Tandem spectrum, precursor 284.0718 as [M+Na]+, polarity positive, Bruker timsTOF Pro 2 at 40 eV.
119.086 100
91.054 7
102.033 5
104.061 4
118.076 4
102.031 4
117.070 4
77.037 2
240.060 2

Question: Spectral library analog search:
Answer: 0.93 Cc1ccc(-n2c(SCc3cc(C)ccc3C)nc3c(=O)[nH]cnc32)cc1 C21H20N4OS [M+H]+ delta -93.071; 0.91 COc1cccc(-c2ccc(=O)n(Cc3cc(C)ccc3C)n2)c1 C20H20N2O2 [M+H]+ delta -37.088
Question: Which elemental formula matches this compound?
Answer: C14H15NO2S
Question: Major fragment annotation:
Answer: 119.086 C9H11+, 117.070 C9H9+, 104.061 C8H8+, 102.031 C5H5NNa+, 91.054 C7H7+
Question: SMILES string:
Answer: c1ccnc(S(=O)(=O)Cc2ccc(C)c(C)c2)c1
